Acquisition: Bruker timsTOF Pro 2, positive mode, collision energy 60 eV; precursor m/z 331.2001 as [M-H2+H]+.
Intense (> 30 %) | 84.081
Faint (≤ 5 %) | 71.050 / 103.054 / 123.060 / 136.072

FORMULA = C19H28N2O3
SMILES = COc1ccc(C)cc1NC(=O)C1CCCN1CCC1CCCO1
